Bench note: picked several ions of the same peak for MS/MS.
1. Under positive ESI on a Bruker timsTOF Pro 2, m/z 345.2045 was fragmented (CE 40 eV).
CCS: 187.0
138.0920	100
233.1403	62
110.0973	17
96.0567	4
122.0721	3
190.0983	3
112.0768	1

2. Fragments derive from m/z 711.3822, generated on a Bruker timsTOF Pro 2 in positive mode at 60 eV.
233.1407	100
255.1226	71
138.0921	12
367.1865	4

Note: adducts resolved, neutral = 344.1972 from 345.2045 as [M+H]+; 344.1965 from 711.3822 as [2M+Na]+.
{"formula": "C17H24N6O2", "fragments": "from the [2M+Na]+ precursor, 255.1226 C12H16N4NaO+; 233.1407 C12H17N4O+; 138.0921 C8H12NO+", "smiles": "CCCc1noc(C(C)N2CCC(C(=O)Nc3ncccn3)CC2)n1", "name": "1-[1-(3-propyl-1,2,4-oxadiazol-5-yl)ethyl]-N-(pyrimidin-2-yl)piperidine-4-carboxamide"}
